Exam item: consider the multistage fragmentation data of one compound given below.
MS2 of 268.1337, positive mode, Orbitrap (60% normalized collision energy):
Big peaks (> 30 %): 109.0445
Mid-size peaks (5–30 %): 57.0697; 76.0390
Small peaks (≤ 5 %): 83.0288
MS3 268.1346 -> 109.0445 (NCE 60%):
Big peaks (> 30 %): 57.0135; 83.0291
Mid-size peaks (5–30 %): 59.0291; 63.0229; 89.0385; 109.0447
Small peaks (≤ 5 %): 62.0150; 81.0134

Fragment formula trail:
C14H19FNO3+ -(C7H13NO3)-> C7H6F+
{"adduct": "[M+H]+", "formula": "C14H18FNO3", "smiles": "OC(=O)CN(C(=O)Cc1ccccc1F)C(C)CC"}
